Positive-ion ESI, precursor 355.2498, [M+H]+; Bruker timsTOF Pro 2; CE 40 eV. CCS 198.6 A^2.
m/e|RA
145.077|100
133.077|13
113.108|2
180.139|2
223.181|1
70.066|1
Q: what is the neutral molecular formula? C21H30N4O. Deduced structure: Cc1ccn2c(CN3CCC(NC(=O)CC4CCCC4)CC3)cnc2c1.
